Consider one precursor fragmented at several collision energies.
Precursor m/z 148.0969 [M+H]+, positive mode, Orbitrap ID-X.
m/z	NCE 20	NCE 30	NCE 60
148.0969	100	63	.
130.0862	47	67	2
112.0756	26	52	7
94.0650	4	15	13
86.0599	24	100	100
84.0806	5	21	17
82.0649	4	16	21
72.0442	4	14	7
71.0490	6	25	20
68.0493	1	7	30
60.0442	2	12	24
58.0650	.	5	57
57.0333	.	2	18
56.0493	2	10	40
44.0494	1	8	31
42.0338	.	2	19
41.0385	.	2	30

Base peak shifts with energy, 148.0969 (C6H14NO3+) first, then 86.0599 (C4H8NO+) at the top of the ramp.
{"fragments": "130.0862 C6H12NO2+, 112.0756 C6H10NO+, 94.0650 C6H8N+, 86.0599 C4H8NO+, 84.0806 C5H10N+, 82.0649 C5H8N+, 72.0442 C3H6NO+, 71.0490 C4H7O+", "formula": "C6H13NO3", "smiles": "C1CNC(CO)C(O)C1O", "name": "Fagomine"}
